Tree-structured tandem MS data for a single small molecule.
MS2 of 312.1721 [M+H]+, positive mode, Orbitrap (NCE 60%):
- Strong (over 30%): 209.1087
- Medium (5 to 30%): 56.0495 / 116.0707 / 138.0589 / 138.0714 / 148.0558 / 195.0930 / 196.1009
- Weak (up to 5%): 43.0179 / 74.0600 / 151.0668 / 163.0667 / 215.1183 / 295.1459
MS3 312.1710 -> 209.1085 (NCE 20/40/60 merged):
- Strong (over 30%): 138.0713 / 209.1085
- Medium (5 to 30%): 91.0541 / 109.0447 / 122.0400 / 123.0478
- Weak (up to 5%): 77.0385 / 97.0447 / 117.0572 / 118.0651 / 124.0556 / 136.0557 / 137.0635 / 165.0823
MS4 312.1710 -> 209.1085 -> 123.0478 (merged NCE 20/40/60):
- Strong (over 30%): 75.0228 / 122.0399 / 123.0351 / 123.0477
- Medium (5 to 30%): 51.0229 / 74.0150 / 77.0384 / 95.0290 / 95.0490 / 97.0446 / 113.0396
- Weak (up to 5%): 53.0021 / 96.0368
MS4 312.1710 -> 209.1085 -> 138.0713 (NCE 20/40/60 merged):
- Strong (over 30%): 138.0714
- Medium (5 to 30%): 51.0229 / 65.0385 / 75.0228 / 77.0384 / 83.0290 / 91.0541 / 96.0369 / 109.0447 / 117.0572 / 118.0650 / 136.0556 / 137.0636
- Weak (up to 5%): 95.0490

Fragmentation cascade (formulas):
C15H23FN3O3+ -(C4H9NO2)-> C11H14FN2O+ -(C4H8NO)-> C7H6FN+
C15H23FN3O3+ -(C4H9NO2)-> C11H14FN2O+ -(C3H5NO)-> C8H9FN+
formula: C15H22FN3O3
smiles: CC(=O)N(CC(O)CN)c1ccc(N2CCOCC2)c(F)c1
name: BL6BV7F8EG
